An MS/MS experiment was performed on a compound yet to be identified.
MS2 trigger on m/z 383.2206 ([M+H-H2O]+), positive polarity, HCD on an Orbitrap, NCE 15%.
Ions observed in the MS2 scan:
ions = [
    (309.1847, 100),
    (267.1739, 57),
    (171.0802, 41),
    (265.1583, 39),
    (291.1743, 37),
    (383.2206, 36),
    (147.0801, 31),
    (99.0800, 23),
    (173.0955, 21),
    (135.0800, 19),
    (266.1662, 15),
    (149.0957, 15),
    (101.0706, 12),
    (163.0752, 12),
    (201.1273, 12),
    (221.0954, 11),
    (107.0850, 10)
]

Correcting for [M+H-H2O]+, the parent compound comes out at 383.2206 + 17.0033 = 400.2239 Da.
Even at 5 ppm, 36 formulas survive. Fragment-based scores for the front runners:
C18H33N4O4P -0.1 ppm, 98%
C17H29FN6O4 +1.1 ppm, 98%
C24H32O5 -2.7 ppm, 97%
C11H30FN10O3P +3.7 ppm, 82%
Result: C24H32O5 (-2.7 ppm, RDBE 9). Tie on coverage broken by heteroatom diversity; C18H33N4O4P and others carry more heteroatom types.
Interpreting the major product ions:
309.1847 C21H25O2+, loss of C3H6O2 (methyl acetate or propionic acid)
291.1743 C21H23O+, loss of C3H8O3
267.1739 C19H23O+, loss of C5H8O3
265.1583 C19H21O+, loss of C5H10O3
171.0802 C12H11O+, loss of C12H20O3
147.0801 C10H11O+, loss of C14H20O3
99.0800 C6H11O+, loss of C18H20O3
Assign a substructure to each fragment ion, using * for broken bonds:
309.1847 *C1CC2(C)C(CCC2(*)C(C)=O)C2CCC3=CC(=O)C=CC3(C)C12
What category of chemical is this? Lipids and lipid-like molecules > Steroids and steroid derivatives > Pregnane steroids
Identification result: deprodone propionate (C24H32O5) with SMILES CCC(=O)OC1(C(C)=O)CCC2C3CCC4=CC(=O)C=CC4(C)C3C(O)CC21C.
